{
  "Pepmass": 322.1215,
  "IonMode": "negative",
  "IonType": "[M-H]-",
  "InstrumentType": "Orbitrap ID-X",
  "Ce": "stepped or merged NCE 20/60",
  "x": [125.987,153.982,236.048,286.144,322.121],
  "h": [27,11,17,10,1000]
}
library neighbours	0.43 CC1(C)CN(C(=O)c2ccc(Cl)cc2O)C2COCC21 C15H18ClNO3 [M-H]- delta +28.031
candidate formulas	C17H22ClNO3 (-0.1 ppm), C13H23FNO5P (-3.1 ppm), C14H23ClFNO4 (-3.7 ppm); 22 CHNOPSFCl formulas within 5 ppm
formula	C17H22ClNO3
precursor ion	C17H21ClNO3-
smiles	C1(C2CCOCC2)CCN(C(=O)c2ccc(O)c(Cl)c2)CC1
